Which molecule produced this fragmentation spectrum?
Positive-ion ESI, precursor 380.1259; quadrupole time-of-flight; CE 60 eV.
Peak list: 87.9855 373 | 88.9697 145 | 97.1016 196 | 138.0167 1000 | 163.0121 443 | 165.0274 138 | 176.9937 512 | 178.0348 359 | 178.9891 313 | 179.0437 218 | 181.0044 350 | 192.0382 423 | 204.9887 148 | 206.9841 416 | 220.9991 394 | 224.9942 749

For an [M+H]+ ion, the uncharged species has mass 380.1259 - 1.0073 = 379.1186 Da.
122 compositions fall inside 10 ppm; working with C15H20F3N3O3S (+2.3 ppm; RDBE 6).
Consistent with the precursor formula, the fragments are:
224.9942 C6H4F3N2O2S+, loss of C9H17NO
220.9991 C7H4F3N2OS+, loss of C8H17NO2
206.9841 C6H2F3N2OS+, loss of C9H19NO2
179.0437 C6H6F3N2O+, loss of C9H15NO2S
178.9891 C5H2F3N2S+, loss of C10H19NO3
163.0121 C5H2F3N2O+, loss of C10H19NO2S
97.1016 C7H13+, loss of C8H8F3N3O3S
88.9697 C2HO2S+, loss of C13H20F3N3O
87.9855 C2H2NOS+, loss of C13H19F3N2O2
Result: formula C15H20F3N3O3S, SMILES CC1CCC(NC(=O)CS(=O)Cc2nc(O)cc(C(F)(F)F)n2)CC1
